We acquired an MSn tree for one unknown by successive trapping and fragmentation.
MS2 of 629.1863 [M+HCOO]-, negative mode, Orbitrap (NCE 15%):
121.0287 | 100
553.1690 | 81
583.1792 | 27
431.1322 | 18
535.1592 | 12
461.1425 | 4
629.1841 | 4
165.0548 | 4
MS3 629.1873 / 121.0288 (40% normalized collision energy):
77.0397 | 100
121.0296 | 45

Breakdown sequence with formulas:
C31H33O14-, minus C24H28O12 gives C7H5O2-
- Suggest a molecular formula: C30H32O12
- What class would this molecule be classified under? Lipids and lipid-like molecules > Prenol lipids > Terpene glycosides
- From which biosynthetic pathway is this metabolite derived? Terpenoids / Monoterpenoids
- Name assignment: Benzoylpaeoniflorin
- Annotated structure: CC12CC3(O)OC(O1)C1(COC(=O)c4ccccc4)C3CC21OC1OC(COC(=O)c2ccccc2)C(O)C(O)C1O
- What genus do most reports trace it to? Paeonia
